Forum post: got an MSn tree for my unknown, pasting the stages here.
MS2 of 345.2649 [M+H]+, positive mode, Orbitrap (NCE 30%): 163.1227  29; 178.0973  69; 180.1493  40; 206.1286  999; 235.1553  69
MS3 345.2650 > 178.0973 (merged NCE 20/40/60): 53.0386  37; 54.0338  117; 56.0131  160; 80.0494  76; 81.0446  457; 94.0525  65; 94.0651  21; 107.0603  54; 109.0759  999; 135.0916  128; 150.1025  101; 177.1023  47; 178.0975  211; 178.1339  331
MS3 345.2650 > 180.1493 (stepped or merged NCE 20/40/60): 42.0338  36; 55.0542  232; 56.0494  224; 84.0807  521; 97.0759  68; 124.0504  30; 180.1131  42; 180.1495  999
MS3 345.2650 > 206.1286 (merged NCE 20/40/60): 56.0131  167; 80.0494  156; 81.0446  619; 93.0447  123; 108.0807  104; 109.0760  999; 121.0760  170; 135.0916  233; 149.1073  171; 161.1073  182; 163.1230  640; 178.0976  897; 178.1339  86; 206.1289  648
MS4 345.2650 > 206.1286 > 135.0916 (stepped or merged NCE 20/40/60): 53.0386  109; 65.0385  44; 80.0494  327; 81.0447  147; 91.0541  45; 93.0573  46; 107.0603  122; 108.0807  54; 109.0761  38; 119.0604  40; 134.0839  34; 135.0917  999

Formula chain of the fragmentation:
C20H33N4O+ -(C11H21N)-> C9H12N3O+
C20H33N4O+ -(C10H15NO)-> C10H18N3+
C20H33N4O+ -(C9H17N)-> C11H16N3O+ -(C3H5NO)-> C8H11N2+
1. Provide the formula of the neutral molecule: C20H32N4O
2. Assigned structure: CCn1cc(C2CCN(C(=O)NCCC3=CCCCCC3)CC2)cn1
